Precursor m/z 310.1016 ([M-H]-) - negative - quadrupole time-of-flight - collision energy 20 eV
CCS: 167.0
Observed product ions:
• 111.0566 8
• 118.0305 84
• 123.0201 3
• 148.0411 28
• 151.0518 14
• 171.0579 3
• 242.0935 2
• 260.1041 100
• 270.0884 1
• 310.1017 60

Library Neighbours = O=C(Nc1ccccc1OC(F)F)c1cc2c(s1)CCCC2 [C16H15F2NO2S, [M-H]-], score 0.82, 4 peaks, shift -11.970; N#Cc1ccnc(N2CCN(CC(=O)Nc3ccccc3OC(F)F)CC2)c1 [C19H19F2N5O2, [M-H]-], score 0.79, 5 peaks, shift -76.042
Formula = C14H15F2N3O3
Fragments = 260.1041 C13H14N3O3-, 151.0518 C7H7N2O2-, 111.0566 C5H7N2O-
Rdbe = 8
Groups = amide, benzene ring, pyrazole
Smiles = C(C)n1cc(OCC(=O)Nc2ccccc2OC(F)F)cn1
Name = N-[2-(difluoromethoxy)phenyl]-2-[(1-ethyl-1H-pyrazol-4-yl)oxy]acetamide
